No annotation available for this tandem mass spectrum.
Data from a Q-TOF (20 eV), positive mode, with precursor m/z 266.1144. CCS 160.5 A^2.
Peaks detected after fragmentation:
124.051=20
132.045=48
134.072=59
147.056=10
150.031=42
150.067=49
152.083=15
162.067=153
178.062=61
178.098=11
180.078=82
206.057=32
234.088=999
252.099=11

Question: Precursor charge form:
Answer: [M+H]+
Question: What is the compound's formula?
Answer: C12H15N3O4
Question: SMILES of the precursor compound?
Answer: C#CCOCCC(=O)Nc1cc(C(=O)OC)nn1C
